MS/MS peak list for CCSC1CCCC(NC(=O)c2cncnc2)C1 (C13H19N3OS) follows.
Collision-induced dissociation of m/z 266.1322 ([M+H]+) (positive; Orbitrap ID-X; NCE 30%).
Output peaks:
81.0695 100
124.0502 53
107.0236 16
204.1129 11
96.0804 7
109.0393 5
79.0539 3
83.0852 3
